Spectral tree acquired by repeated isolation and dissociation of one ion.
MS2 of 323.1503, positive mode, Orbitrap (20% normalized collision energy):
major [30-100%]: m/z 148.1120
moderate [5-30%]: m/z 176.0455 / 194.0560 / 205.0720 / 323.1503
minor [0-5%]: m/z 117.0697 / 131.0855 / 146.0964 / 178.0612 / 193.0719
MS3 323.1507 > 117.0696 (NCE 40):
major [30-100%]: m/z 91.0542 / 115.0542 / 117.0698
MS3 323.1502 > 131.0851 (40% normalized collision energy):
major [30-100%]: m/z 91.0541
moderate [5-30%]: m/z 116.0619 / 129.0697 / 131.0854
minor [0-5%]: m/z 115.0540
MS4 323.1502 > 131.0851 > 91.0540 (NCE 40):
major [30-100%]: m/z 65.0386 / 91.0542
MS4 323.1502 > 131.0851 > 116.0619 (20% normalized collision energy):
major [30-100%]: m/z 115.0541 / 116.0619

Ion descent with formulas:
C18H19N4O2+ -(C9H10N4O2)-> C9H9+
C18H19N4O2+ -(C8H8N4O2)-> C10H11+ -(C3H4)-> C7H7+
C18H19N4O2+ -(C8H8N4O2)-> C10H11+ -(CH3)-> C9H8+
Adduct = [M+H]+
Formula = C18H18N4O2
Smiles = Cc1cc2[nH]c(=O)c(C(=O)N3CCC(c4ccccc4)C3)cn2n1
